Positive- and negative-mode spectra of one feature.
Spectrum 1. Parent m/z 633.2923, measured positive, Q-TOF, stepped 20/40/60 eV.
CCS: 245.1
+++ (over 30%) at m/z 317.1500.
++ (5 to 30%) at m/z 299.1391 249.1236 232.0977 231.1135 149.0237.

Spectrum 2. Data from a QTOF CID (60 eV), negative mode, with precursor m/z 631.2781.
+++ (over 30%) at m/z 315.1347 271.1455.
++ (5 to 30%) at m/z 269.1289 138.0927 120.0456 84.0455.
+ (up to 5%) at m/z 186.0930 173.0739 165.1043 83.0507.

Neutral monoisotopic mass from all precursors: 316.1425 from 633.2923 as [2M+H]+; 316.1427 from 631.2781 as [2M-H]-.
Question: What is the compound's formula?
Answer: C17H20N2O4
Question: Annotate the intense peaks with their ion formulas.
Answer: from the [2M+H]+ precursor, 317.1500 C17H21N2O4+; 299.1391 C17H19N2O3+; 249.1236 C13H17N2O3+; 232.0977 C13H14NO3+; 149.0237 C8H5O3+
Question: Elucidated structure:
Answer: O=C(O)c1cccc(C(=O)N2CCC(NC(=O)C3CC3)CC2)c1
